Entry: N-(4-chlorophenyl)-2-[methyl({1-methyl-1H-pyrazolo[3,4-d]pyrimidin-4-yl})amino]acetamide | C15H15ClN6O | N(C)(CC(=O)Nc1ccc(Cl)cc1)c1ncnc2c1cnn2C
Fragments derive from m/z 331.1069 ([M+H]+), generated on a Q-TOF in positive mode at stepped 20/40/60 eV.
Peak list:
133.0514,25 [C6H5N4+]
135.0670,7 [C6H7N4+]
148.0733,4
149.0822,6
162.0782,14 [C7H8N5+]
176.0938,100 [C8H10N5+]
204.0886,66 [C9H10N5O+]
331.1074,22 [C15H16ClN6O+]
CCS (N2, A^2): 181.5
